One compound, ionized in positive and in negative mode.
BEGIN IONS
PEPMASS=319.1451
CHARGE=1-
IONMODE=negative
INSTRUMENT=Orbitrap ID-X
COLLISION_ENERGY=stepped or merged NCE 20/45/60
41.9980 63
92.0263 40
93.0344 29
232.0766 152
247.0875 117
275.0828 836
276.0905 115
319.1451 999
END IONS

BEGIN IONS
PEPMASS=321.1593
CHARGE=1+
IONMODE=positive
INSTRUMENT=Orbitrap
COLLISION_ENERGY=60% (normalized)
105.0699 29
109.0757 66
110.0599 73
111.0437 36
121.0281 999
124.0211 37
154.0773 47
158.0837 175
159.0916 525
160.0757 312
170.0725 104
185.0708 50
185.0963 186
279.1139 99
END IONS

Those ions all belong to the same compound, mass 320.1524 from 319.1451 as [M-H]-, 320.1520 from 321.1593 as [M+H]+.
{"formula": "C20H20N2O2", "fragments": "from the [M-H]- precursor, 276.0905 C17H12N2O2-, 275.0828 C17H11N2O2-, 247.0875 C16H11N2O-, 232.0766 C16H10NO-, 41.9980 CNO-", "smiles": "Cc1ccc2c(NC(=O)c3ccc(OC(C)C)cc3)cccc2n1"}
